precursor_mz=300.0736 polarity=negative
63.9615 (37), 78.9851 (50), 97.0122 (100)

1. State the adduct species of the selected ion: [M-H]-
2. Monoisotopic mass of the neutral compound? 301.0806
3. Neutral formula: C13H19NO3S2
4. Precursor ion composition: C13H18NO3S2-
5. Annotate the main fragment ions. 97.0122 C5H5S-, 78.9851 CH3O2S-, 63.9615 O2S-
6. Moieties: amide, sulfone, thiophene
7. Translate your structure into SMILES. Cc1ccc(C(=O)NC2CCCC(S(C)(=O)=O)C2)s1
8. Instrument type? Bruker timsTOF Pro 2
9. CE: 60 eV
10. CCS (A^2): 170.9
